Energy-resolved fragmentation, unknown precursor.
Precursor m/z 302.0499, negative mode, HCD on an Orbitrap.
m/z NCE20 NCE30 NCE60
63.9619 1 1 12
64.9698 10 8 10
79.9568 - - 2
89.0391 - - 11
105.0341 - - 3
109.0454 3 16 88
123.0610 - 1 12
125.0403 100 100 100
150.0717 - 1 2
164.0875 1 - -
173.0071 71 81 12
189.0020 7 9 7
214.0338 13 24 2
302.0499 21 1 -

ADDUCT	[M-H]-
FORMULA	C12H14FNO5S
SMILES	C1OCCN(S(=O)(=O)c2cc(C)cc(F)c2)C1C(=O)O
